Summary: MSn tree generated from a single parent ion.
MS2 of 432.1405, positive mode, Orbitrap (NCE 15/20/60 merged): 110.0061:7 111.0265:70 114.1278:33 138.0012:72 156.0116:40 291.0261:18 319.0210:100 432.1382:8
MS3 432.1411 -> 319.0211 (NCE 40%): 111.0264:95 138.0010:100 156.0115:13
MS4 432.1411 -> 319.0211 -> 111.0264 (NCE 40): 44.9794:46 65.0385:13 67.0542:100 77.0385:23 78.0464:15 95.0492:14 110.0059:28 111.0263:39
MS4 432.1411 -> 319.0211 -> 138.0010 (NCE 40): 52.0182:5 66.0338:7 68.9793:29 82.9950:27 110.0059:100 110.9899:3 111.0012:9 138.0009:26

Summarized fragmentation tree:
C21H26N3O3S2+ -(C7H15N)-> C14H11N2O3S2+ -(C8H4N2O3S)-> C6H7S+
C21H26N3O3S2+ -(C7H15N)-> C14H11N2O3S2+ -(C8H7NO2S)-> C6H4NOS+
- The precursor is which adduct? [M]+
- Anyone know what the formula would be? C21H26N3O3S2+
- Enter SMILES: CCC1CCCCN1C(=O)C[N+]1=C2C=CSC2C(=O)N(CCc2cccs2)C1=O
